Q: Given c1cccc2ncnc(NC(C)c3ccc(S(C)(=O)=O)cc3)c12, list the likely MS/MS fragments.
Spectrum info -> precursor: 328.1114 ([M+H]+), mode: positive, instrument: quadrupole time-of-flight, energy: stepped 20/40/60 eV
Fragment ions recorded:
strong (>30%): 129.0454 146.0722 328.1118
medium (5-30%): 102.0348 121.0657
weak (<5%): 77.0395 91.0553 93.0706 103.0549 119.0612 183.0480
